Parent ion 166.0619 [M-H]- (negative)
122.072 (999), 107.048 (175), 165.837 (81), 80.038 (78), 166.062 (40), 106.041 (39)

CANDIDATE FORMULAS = C7H9N3O2 (-1.8 ppm)
FORMULA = C7H9N3O2
FRAGMENTS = 122.072 C6H8N3-, 107.048 C5H5N3-, 80.038 C4H4N2-
CLASS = Organic acids and derivatives > Carboxylic acids and derivatives > Amino acids, peptides, and analogues
NP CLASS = Alkaloids; Histidine alkaloids
SMILES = O=C(O)C1Cc2nc[nH]c2CN1
NAME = Spinacine
REPORTED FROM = Panax ginseng
INSTRUMENT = Orbitrap ID-X
COLLISION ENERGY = merged NCE 15/20/60
